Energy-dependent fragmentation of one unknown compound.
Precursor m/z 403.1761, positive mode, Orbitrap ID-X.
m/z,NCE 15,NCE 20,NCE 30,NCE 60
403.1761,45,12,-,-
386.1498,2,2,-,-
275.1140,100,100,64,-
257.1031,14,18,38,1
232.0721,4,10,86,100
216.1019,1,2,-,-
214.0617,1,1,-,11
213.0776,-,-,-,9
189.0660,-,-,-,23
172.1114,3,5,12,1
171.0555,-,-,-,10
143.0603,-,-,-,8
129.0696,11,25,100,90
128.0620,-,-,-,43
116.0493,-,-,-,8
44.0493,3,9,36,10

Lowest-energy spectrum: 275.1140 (C13H15N4O3+) on top. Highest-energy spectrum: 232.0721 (C11H10N3O3+) on top.
What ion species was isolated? [M+H]+. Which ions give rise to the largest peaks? 275.1140 C13H15N4O3+; 257.1031 C13H13N4O2+; 232.0721 C11H10N3O3+; 214.0617 C11H8N3O2+; 172.1114 C12H14N+; 129.0696 C10H9+; 128.0620 C10H8+; 44.0493 C2H6N+. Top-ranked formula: C23H22N4O3. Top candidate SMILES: NC(=O)c1cc(C(=O)N2CCOC3(CCc4ccccc43)C2)nn1-c1ccccc1.
